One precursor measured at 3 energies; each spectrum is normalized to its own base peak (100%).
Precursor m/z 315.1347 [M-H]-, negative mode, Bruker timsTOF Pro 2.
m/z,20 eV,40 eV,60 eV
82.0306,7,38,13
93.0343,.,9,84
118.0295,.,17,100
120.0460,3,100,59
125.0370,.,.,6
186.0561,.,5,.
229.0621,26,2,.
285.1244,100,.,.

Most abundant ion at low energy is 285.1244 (C16H17N2O3-); at high energy it is 118.0295 (C7H4NO-).
{"fragments": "285.1244 C16H17N2O3-; 229.0621 C12H9N2O3-; 120.0460 C7H6NO-; 118.0295 C7H4NO-; 93.0343 C6H5O-; 82.0306 C4H4NO-", "formula": "C17H20N2O4", "smiles": "Cc1onc(CO)c1C(=O)NC1CC(C)(C)Oc2ccccc21"}
